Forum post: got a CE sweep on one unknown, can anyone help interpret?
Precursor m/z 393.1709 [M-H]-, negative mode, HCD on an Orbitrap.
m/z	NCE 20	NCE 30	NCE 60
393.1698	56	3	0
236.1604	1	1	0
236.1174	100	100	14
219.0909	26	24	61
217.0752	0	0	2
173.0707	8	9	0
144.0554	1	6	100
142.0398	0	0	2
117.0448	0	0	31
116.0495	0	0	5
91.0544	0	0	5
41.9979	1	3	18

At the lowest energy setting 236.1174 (C15H14N3-) is the base peak; at the highest, 144.0554 (C8H6N3-) is.
{"formula": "C25H22N4O", "smiles": "O=C(Cn1ccc2ccccc21)NC(Cc1ccccc1)c1nc2ccccc2[nH]1"}
